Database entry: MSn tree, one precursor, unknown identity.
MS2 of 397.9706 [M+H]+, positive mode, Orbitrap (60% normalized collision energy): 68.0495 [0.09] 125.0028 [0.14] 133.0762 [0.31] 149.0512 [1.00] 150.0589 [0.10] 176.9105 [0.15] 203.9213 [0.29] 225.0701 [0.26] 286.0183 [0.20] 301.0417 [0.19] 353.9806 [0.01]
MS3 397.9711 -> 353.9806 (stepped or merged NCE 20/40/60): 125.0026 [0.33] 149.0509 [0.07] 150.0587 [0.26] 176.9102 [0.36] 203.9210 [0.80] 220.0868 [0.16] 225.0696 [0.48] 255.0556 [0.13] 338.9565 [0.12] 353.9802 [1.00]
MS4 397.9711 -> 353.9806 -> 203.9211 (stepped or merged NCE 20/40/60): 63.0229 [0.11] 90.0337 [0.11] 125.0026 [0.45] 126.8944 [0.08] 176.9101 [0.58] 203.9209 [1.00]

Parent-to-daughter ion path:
C15H11BrClFN3O2+ -(CO2)-> C14H11BrClFN3+ -(C8H7FN2)-> C6H4BrClN+
FORMULA	C15H10BrClFN3O2
SMILES	Cn1cnc2c(F)c(Nc3ccc(Br)cc3Cl)c(C(=O)O)cc21
